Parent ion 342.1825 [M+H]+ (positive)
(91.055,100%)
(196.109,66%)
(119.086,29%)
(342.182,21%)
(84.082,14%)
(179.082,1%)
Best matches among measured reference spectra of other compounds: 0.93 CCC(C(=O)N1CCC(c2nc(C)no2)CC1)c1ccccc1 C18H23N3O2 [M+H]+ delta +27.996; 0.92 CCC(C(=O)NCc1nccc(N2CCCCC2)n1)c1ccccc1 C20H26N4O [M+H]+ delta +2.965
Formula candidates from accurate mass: C19H23N3O3 (+3.8 ppm), C14H32ClN3S2 (+7.6 ppm), C19H26ClF2N (+8.9 ppm); 40 CHNOPSFCl formulas within 10 ppm
What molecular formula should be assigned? C19H23N3O3
Can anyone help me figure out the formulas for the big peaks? 196.109 C9H14N3O2+, 119.086 C9H11+, 91.055 C7H7+
Are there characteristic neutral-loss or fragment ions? 91.055 = benzyl/tropylium; 84.082 = tetrahydropyridinium (piperidine type)
Structure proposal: O=C(NC1CCN(C(=O)C(CC)c2ccccc2)CC1)c1ccon1
What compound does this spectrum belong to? N-[1-(2-phenylbutanoyl)piperidin-4-yl]-1,2-oxazole-3-carboxamide
Instrument: Bruker timsTOF Pro 2
CE: stepped 20/40/60 eV
CCS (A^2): 185.5
